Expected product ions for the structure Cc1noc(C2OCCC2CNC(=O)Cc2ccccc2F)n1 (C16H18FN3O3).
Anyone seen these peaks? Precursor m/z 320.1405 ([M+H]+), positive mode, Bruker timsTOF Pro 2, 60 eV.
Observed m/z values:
69.0455  5%
83.0298  14%
83.0499  13%
109.0452  100%
CCS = 170.0
